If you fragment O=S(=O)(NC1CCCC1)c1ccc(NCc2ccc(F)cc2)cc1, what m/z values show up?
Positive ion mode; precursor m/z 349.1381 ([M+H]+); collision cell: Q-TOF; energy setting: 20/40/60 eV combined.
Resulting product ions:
strong (> 30 %): 109.046 [C7H6F+]. medium (5–30 %): 156.012 [C6H6NO2S+], 201.096, 200.088 [C13H11FN+], 83.030. weak (≤ 5 %): 176.132, 92.050 [C6H6N+], 108.045.
Ion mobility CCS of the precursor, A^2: 175.7
